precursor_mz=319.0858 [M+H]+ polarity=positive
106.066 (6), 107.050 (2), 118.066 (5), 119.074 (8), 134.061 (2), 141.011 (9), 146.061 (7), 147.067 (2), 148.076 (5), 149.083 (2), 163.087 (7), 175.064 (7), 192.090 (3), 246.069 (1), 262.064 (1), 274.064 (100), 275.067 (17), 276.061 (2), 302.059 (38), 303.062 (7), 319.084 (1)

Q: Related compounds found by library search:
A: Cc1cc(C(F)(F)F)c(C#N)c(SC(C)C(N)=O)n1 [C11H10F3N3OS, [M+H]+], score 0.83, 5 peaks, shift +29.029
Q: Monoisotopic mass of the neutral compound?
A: 318.0771
Q: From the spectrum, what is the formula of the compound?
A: C16H15ClN2O3
Q: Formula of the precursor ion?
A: C16H16ClN2O3+
Q: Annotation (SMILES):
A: NC(=O)Cc1ccc(NC(=O)COc2ccc(Cl)cc2)cc1
Q: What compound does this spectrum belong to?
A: N-[4-(carbamoylmethyl)phenyl]-2-(4-chlorophenoxy)acetamide
Q: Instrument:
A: Bruker timsTOF Pro 2
Q: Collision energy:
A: 20 eV
